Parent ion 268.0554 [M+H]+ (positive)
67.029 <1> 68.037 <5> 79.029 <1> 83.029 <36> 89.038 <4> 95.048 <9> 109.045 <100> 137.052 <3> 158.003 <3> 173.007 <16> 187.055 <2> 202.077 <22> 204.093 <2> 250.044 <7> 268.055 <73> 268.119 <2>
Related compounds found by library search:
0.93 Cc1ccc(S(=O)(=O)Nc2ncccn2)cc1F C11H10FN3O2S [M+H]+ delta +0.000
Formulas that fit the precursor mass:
C11H7F6N (-0.5 ppm), C5H9F4N3O5 (+1.1 ppm), C11H10FN3O2S (+1.3 ppm), C6H13F4N3S2 (-2.2 ppm), C10H9N3O6 (-3.8 ppm); 33 CHNOPSFCl formulas within 10 ppm
Which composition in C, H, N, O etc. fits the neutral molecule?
C11H10FN3O2S
Looking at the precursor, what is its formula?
C11H11FN3O2S+
Formula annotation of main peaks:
250.044 C11H9FN3OS+; 173.007 C7H6FO2S+; 109.045 C7H6F+
Contained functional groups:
sulfonamide; benzene ring; pyrimidine; aryl fluoride
Enter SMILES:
Cc1cc(F)cc(S(=O)(=O)Nc2ncccn2)c1
MS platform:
Bruker timsTOF Pro 2
Which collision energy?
20/40/60 eV combined
Collision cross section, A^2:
156.2
